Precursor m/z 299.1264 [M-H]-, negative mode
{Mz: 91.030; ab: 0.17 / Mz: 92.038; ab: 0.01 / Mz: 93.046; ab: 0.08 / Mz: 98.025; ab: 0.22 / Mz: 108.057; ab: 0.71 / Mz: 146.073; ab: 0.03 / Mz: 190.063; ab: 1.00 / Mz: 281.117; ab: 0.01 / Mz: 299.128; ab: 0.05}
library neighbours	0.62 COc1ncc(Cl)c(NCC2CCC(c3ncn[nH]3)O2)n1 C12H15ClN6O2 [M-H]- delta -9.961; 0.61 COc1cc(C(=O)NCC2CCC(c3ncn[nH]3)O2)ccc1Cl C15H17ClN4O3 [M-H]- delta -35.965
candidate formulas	C14H16N6O2 (+0.7 ppm), C12H25ClO6 (-1.0 ppm), C9H19F3N6S (-2.4 ppm), C11H17FN6O3 (-3.1 ppm), C19H21FS (-3.7 ppm); 18 CHNOPSFCl formulas within 5 ppm
formula	C14H16N6O2
fragments	190.063 C9H8N3O2-, 108.057 C5H6N3-, 98.025 C4H4NO2-, 93.046 C5H5N2-, 91.030 C5H3N2-
groups	amide
smiles	O=C(CCC(=O)NN=Cc1ccc[nH]1)NN=Cc1ccc[nH]1
instrument	Orbitrap ID-X
collision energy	NCE 20
